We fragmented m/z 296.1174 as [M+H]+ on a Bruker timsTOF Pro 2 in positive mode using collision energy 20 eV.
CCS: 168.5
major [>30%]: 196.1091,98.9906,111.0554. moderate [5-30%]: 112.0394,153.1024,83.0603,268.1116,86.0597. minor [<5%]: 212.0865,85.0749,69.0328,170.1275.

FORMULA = C12H17N5O2S
SMILES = Cc1nnsc1C(=O)NCCCc1nc(C(C)C)no1
